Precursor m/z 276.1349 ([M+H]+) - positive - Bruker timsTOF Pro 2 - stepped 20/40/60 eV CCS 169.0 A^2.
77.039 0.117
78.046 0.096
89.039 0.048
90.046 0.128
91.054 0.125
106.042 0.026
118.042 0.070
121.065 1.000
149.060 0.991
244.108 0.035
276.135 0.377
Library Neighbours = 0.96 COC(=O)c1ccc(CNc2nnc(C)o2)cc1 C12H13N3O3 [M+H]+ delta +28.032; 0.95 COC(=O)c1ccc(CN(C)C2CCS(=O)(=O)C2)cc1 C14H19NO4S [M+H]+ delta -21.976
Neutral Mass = 275.1270
Formula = C14H17N3O3
Fragments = 149.060 C9H9O2+; 121.065 C8H9O+; 90.046 C7H6+
Diagnostic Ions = 91.054 = benzyl/tropylium; 77.039 = phenyl
Rdbe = 8
Smiles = COC(=O)c1ccc(CNc2nnc(C(C)C)o2)cc1
